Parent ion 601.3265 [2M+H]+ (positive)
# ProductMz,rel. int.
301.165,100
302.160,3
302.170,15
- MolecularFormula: C16H20N4O2
- Identify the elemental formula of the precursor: C32H41N8O4+
- What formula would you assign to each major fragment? 301.165 C16H21N4O2+
- Instrument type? Bruker timsTOF Pro 2
- Collision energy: 20 eV
- Collision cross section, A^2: 239.7
